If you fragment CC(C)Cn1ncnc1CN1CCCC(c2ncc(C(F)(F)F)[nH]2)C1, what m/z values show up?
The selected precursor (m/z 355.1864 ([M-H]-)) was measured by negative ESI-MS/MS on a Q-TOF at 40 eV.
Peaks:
strong (>30%): 230.091 [C10H11F3N3-] 355.186 [C16H22F3N6-]
medium (5-30%): 97.077 161.035 [C6H4F3N2-]
weak (<5%): 190.079 [C10H9FN3-] 203.080 [C9H10F3N2-] 210.086 [C10H10F2N3-] 216.076 [C9H9F3N3-] 218.091 [C9H11F3N3-]
